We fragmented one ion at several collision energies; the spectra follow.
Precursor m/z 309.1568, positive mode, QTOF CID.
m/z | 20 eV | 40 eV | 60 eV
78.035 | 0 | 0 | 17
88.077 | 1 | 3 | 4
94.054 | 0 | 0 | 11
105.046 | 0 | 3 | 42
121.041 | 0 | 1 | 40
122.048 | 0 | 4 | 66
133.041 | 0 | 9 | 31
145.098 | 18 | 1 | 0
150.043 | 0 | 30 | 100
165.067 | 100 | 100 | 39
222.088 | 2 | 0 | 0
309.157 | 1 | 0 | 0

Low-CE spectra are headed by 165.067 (C8H9N2O2+); high-CE spectra are headed by 150.043 (C7H6N2O2+).
- Which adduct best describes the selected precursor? [M+H]+
- Major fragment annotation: 165.067 C8H9N2O2+, 150.043 C7H6N2O2+, 145.098 C6H13N2O2+, 133.041 C7H5N2O+, 122.048 C6H6N2O+, 121.041 C6H5N2O+, 105.046 C6H5N2+, 94.054 C5H6N2+
- Formula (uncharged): C14H20N4O4
- Translate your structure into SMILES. c1(OC)ccc(NC(=O)NCC(=O)N2CCOCC2)c(C)n1
